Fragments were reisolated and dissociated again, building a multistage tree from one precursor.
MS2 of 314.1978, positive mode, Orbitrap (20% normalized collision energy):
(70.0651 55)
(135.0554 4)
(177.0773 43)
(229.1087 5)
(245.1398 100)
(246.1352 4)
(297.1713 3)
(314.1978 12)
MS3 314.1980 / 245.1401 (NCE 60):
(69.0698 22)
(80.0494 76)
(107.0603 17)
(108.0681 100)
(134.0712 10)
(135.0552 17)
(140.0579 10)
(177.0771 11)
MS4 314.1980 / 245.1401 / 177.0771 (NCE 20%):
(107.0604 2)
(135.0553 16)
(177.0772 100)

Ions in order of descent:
C17H24N5O+, minus C4H7N gives C13H17N4O+, minus C5H8 gives C8H9N4O+
1. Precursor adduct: [M+H]+
2. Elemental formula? C17H23N5O
3. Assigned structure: CN(c1cc(-c2nc(C3(N)CCC3)no2)ccn1)C1CCCC1
